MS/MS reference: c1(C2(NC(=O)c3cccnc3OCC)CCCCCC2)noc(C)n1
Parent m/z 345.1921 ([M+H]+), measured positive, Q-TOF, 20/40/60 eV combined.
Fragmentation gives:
M/Z	Rel. Int.
80.0508	0.026
93.0701	0.042
94.0291	0.245
95.0859	0.120
112.1125	0.066
120.0811	0.041
122.0241	1.000
124.0377	0.042
137.1079	0.304
139.0505	0.132
150.0555	0.861
167.0821	0.554
179.1183	0.104
233.1291	0.081
261.1602	0.072
345.1920	0.093
CCS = 179.8
